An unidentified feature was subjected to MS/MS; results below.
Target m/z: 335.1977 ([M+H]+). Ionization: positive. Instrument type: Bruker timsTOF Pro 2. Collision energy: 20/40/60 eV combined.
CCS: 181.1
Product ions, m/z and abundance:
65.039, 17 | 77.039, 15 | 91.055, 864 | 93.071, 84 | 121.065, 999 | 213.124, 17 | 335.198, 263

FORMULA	C18H26N2O4
GROUPS	amide, methoxy, secondary amine, benzene ring, morpholine
SMILES	COc1ccccc1CN(CC1CCCO1)C(=O)C1CNCCO1
